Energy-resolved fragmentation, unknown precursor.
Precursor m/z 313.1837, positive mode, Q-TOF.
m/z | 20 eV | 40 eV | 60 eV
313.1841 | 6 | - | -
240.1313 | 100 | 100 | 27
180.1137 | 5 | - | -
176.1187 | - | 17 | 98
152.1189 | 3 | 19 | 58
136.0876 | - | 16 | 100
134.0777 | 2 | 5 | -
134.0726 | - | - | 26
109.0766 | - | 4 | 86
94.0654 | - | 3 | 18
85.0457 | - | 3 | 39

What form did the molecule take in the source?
[M+H-CH3OH]+
Peak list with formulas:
176.1187 C10H14N3+, 152.1189 C8H14N3+, 136.0876 C7H10N3+, 134.0726 C7H8N3+, 109.0766 C6H9N2+, 94.0654 C6H8N+
Chemical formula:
C19H25FN4O
What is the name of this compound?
4-[1-({1-[(4-fluorophenyl)methyl]-1H-pyrazol-4-yl}methyl)pyrrolidin-3-yl]morpholine
Proposed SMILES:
Fc1ccc(Cn2cc(CN3CCC(N4CCOCC4)C3)cn2)cc1
